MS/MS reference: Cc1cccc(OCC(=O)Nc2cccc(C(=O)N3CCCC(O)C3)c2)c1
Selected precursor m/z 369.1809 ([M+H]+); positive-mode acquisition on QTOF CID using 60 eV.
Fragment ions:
77.040:9[C6H5+] 91.055:18[C7H7+] 104.050:100[C7H6N+] 105.058:67[C7H7N+] 121.065:14[C8H9O+] 132.045:22[C8H6NO+] 133.053:22[C8H7NO+] 197.084:10[C13H11NO+]
